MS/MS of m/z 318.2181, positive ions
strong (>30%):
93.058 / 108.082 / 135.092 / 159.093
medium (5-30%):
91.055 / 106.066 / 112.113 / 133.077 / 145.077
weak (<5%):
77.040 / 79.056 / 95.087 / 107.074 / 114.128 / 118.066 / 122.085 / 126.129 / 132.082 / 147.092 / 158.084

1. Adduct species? [M+H]+
2. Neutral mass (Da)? 317.2103
3. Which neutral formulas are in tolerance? C18H27N3O2 (+1.6 ppm), C8H25F2N9O2 (+2.8 ppm), C13H28ClN7 (+4.3 ppm), C13H27F4N3O (+5.7 ppm); 12 CHNOPSFCl formulas within 10 ppm
4. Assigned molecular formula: C18H27N3O2
5. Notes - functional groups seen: amide, aniline nitrogen, benzene ring, piperidine
6. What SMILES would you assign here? CC(=O)Nc1ccc(C)cc1NCC(=O)N1C(C)CCCC1C
7. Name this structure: N-(2-{[2-(2,6-dimethylpiperidin-1-yl)-2-oxoethyl]amino}-4-methylphenyl)acetamide
8. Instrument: Bruker timsTOF Pro 2
9. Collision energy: 60 eV
10. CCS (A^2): 181.5
